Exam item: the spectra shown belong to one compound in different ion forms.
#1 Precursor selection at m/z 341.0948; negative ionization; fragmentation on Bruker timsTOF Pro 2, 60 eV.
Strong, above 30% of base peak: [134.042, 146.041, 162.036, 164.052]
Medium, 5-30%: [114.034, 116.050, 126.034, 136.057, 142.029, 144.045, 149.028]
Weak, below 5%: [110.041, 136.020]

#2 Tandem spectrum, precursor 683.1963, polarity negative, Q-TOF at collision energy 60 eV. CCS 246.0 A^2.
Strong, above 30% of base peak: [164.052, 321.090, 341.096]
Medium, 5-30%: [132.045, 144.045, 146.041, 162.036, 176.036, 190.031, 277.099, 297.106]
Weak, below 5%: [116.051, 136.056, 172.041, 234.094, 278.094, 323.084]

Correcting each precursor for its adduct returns 342.1021 from 341.0948 as [M-H]-; 342.1018 from 683.1963 as [2M-H]-.
- Give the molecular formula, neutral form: C18H15FN2O4
- What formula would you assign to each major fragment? from the [M-H]- precursor, 164.052 C9H7FNO-, 162.036 C9H5FNO-, 149.028 C8H4FNO-, 146.041 C9H5FN-, 134.042 C8H5FN-
- Name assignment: 3-{[(7-fluoro-2-oxo-1,2,3,4-tetrahydroquinolin-4-yl)formamido]methyl}benzoic acid
- Enter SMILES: O=C1CC(C(=O)NCc2cccc(C(=O)O)c2)c2ccc(F)cc2N1
